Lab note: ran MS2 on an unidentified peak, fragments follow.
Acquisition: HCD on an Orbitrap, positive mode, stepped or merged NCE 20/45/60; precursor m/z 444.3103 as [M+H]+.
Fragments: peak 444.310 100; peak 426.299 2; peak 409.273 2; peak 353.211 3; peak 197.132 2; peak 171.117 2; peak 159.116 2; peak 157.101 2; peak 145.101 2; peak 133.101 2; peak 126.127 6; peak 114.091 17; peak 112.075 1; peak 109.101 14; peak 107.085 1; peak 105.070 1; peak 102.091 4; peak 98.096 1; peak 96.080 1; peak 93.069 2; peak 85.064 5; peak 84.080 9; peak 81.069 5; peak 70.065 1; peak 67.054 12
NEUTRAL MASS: 443.3036
PRECURSOR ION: C27H42NO4+
DIAGNOSTIC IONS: 84.080 = tetrahydropyridinium (piperidine type)
FORMULA: C27H41NO4
RDBE: 8
SMILES: CC1=C2C(O)C3C(CC(=O)C4CC(O)CCC43C)C2CCC12OC1CC(C)CNC1C2C
NAME: Yibeissine
